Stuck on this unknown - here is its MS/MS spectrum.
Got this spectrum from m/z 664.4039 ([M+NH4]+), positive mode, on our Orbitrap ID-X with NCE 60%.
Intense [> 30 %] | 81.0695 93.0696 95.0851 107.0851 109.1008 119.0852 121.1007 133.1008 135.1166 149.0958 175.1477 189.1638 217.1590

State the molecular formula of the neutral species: C36H54O10
Classification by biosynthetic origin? Terpenoids > Triterpenoids
What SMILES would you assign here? C12(C)CCC3(C)CCC(C)(C(=O)O)CC3C1=CC(=O)C1C3(C)CCC(OC4OC(C(=O)O)C(O)C(O)C4O)C(C)(C)C3CCC12C
Give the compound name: Monoglucuronylglycyrrhetinic acid
Anyone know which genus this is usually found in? Glycyrrhiza
